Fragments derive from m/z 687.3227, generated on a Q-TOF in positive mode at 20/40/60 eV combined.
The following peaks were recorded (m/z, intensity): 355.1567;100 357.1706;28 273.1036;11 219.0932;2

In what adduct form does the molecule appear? [2M+Na]+
Monoisotopic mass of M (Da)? 332.1671
Top-ranked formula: C17H24N4OS
The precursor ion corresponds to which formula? C34H48N8NaO2S2+
Annotated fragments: 355.1567 C17H24N4NaOS+, 273.1036 C13H18N2NaOS+
Record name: 1-[3-(4,5-dimethyl-1,3-thiazol-2-yl)piperidin-1-yl]-3-(4-methyl-1H-pyrazol-1-yl)propan-1-one
SMILES: Cc1cnn(CCC(=O)N2CCCC(c3nc(C)c(C)s3)C2)c1
